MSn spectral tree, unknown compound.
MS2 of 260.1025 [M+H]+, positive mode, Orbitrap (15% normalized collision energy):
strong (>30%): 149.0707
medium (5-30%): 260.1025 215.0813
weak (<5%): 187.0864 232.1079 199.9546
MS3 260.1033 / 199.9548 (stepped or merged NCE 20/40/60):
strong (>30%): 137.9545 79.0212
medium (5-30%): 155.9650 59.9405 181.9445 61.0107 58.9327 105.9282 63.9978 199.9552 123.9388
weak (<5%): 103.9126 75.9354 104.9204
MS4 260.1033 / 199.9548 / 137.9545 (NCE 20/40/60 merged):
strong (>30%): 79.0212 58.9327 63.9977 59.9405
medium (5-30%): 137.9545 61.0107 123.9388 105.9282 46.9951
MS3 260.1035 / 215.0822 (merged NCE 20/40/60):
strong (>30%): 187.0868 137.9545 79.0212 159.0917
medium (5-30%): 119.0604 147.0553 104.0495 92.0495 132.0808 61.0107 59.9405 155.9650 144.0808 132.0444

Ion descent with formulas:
C13H14N3O3+, minus CH3NO gives C12H11N2O2+
FORMULA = C13H13N3O3
CLASS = Isoindoles and derivatives / Isoindolines
NAME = Lenalidomide
SMILES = Nc1cccc2c1CN(C1CCC(=O)NC1=O)C2=O
